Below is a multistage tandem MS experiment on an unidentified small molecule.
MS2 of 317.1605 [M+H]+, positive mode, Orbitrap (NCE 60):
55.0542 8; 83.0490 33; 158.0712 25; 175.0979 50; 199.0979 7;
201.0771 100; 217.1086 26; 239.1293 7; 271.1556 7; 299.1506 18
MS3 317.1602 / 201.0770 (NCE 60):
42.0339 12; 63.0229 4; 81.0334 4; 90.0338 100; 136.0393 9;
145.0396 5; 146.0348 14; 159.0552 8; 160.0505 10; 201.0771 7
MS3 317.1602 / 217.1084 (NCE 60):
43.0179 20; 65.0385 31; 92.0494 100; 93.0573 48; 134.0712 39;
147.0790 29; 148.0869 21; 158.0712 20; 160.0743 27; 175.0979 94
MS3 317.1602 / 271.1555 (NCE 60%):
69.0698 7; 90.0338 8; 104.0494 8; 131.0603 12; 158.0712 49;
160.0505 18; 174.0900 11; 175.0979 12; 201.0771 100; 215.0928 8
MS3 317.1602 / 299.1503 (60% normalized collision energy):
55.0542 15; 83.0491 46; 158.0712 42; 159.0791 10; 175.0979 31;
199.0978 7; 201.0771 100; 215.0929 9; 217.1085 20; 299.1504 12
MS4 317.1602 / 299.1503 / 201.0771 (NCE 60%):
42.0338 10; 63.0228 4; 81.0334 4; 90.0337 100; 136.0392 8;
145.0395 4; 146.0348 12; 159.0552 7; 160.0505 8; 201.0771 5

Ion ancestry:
C16H21N4O3+, minus C6H12O2 gives C10H9N4O+
C16H21N4O3+, minus C5H8O2 gives C11H13N4O+
C16H21N4O3+, minus CH2O2 gives C15H19N4O+
C16H21N4O3+, minus H2O gives C16H19N4O2+, minus C6H10O gives C10H9N4O+
Q: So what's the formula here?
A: C16H20N4O3
Q: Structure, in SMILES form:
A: Cn1cnnc1-c1cccc(NC(=O)CC(C)(C)CC(=O)O)c1
